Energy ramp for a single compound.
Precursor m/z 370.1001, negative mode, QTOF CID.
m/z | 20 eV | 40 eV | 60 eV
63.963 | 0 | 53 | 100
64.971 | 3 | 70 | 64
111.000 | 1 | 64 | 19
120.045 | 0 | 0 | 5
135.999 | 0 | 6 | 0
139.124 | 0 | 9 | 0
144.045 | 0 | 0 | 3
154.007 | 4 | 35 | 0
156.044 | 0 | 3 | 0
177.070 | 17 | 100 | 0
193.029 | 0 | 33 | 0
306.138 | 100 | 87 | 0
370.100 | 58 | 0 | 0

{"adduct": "[M-H]-", "formula": "C16H22ClN3O3S", "smiles": "CN1CCC(NS(=O)(=O)C2CN(C(=O)c3cccc(Cl)c3)C2)CC1"}
